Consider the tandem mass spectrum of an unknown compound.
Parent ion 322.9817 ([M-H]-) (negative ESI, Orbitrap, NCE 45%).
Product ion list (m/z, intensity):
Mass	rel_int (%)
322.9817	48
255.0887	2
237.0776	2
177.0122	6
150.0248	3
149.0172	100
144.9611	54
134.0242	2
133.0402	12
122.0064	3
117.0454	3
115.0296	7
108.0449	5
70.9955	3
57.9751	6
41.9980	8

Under [M-H]-, neutral M equals 322.9817 + 1.0073 = 323.9890 Da.
Formula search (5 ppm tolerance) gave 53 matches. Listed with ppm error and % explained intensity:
C13H10ClN2O2PS +0.2 ppm, 98%
C14H10Cl2N2OS -0.3 ppm, 97%
C8H7F2N4O4PS -1.2 ppm, 98%
C10H11ClFN2O3PS -3.3 ppm, 98%
Tied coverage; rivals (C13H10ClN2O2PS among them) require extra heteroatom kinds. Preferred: C14H10Cl2N2OS, -0.3 ppm, RDBE 10.
Identify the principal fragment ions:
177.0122 C8H5N2OS-, loss of C6H4Cl2
149.0172 C7H5N2S-, loss of C7H4Cl2O
144.9611 C6H3Cl2-, loss of C8H6N2OS
122.0064 C6H4NS-, loss of C8H5Cl2NO
41.9980 CNO-, loss of C13H9Cl2NS; cyanate
Solution: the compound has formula C14H10Cl2N2OS and SMILES Cc1sc(NC(=O)c2ccc(Cl)cc2Cl)c(C#N)c1C.
